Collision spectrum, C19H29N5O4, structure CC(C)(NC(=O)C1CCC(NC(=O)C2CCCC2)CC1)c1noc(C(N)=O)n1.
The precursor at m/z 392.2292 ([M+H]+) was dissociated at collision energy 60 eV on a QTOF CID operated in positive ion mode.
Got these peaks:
data = [(126.092,100),(81.070,11),(83.086,8),(69.070,7),(79.055,3),(114.092,3),(108.081,2)]
Collision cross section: 194.1
